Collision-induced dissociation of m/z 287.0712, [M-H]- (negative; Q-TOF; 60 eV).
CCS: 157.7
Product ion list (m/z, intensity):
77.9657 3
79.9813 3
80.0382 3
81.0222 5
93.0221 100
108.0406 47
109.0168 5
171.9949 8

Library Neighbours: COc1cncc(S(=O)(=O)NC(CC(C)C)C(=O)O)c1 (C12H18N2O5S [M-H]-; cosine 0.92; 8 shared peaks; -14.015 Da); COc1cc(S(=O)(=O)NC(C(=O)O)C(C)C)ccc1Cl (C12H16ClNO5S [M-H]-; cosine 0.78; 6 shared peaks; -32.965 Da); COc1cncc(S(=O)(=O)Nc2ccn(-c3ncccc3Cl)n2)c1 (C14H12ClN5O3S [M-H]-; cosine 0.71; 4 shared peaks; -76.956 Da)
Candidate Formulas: C11H16N2O5S (+1.7 ppm), C12H17FN2OS2 (+6.4 ppm), C13H17ClO5 (+7.0 ppm), C9H19ClFN2O3P (-7.3 ppm); 53 CHNOPSFCl formulas within 10 ppm
Formula: C11H16N2O5S
Precursor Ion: C11H15N2O5S-
Smiles: COc1cncc(S(=O)(=O)NC(C(=O)O)C(C)C)c1
